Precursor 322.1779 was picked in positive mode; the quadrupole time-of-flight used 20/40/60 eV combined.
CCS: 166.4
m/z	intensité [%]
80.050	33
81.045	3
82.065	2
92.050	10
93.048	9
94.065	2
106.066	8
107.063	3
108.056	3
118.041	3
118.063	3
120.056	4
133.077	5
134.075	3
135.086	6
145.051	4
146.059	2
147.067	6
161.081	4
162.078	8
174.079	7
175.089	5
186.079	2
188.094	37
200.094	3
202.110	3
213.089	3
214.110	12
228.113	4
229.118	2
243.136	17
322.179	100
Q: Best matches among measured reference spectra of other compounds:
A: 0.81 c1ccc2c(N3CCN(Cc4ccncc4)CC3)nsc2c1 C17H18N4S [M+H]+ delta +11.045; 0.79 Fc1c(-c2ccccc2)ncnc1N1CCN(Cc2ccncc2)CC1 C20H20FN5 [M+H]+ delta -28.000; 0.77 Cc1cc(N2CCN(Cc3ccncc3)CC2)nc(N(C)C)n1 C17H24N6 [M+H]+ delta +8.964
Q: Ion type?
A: [M+H]+
Q: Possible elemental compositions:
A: C17H19N7 (+1.3 ppm), C14H20FN7O (-2.2 ppm), C12H25FN5O2P (-7.4 ppm), C14H23N7S (-9.2 ppm), C11H23F4N3O3 (+9.6 ppm); 27 CHNOPSFCl formulas within 10 ppm
Q: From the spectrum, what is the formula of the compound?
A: C17H19N7
Q: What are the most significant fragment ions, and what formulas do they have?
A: 243.136 C12H15N6+; 188.094 C9H10N5+; 80.050 C5H6N+
Q: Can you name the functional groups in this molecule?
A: tertiary amine, pyridine, piperazine, pyrazole
Q: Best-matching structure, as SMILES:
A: c1cnn(-c2cncc(N3CCN(Cc4ccncc4)CC3)n2)c1
Q: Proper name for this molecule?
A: 2-(1H-pyrazol-1-yl)-6-{4-[(pyridin-4-yl)methyl]piperazin-1-yl}pyrazine
